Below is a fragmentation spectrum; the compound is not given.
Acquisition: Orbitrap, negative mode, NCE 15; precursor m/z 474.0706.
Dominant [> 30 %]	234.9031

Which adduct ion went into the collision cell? [M+Cl]-
Molecular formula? C21H22BrN5O
Q: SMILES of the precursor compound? NC(=O)C1CCN(c2nnc(-c3cccc(Br)c3)n2Cc2ccccc2)CC1
